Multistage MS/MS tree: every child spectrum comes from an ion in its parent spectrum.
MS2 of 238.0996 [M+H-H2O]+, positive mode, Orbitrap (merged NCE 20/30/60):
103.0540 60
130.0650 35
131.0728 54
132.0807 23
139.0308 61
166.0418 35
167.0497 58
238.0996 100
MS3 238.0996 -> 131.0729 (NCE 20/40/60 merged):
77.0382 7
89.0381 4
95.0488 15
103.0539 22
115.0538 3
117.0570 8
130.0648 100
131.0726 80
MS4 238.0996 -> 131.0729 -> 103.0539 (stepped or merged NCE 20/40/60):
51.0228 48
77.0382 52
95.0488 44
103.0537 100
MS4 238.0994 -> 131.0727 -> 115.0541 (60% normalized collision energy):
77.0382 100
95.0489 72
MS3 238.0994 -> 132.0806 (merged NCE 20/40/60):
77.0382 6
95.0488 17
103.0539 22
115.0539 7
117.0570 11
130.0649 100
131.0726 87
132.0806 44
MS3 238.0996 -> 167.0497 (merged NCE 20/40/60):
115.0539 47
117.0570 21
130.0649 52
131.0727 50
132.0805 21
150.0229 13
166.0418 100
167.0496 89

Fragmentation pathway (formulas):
C13H17ClNO+ -(C4H8ClO)-> C9H9N+ -(CH2N)-> C8H7+
C13H17ClNO+ -(C4H8ClO)-> C9H9N+ -(H2N)-> C9H7+
C13H17ClNO+ -(C4H7ClO)-> C9H10N+
1. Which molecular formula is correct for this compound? C13H18ClNO2
2. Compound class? Organoheterocyclic compounds > Oxazinanes
3. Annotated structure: CC1NC(C)(C)COC1(O)c1cccc(Cl)c1
4. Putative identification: Radafaxine
